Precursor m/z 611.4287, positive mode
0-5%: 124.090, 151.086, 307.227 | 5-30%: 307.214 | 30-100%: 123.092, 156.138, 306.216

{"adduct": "[2M+H]+", "formula": "C17H27N3O2", "groups": "amide; pyrrolidine; pyrazole", "smiles": "Cc1n[nH]c(C)c1C(C)C(=O)N1CCC(C2CCOCC2)C1", "instrument": "Bruker timsTOF Pro 2", "collision_energy": "60 eV", "ccs": "251.0"}
